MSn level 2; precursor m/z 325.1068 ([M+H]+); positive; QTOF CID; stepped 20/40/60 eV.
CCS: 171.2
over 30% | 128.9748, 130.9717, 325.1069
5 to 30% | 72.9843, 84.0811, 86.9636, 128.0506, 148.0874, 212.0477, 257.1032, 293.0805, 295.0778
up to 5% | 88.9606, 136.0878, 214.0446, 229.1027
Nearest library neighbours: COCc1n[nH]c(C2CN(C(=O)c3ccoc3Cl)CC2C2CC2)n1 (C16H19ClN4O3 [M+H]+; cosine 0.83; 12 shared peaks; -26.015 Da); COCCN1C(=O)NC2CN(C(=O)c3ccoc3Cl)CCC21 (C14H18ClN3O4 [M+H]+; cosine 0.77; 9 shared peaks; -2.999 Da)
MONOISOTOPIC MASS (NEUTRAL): 324.0989
Formulas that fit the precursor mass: C9H20ClF3N4OS (-1.0 ppm), C14H17ClN4O3 (+1.9 ppm), C13H25O3PS2 (+3.9 ppm), C10H15F3N6OS (+4.7 ppm); 71 CHNOPSFCl formulas within 10 ppm
So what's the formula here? C14H17ClN4O3
Q: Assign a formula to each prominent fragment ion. 293.0805 C13H14ClN4O2+; 148.0874 C8H10N3+; 128.9748 C5H2ClO2+; 128.0506 C9H6N+; 84.0811 C5H10N+
Which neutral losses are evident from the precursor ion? CH4O (methanol) to 293.0805
Output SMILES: COCc1n[nH]c(C2CCCCN2C(=O)c2ccoc2Cl)n1
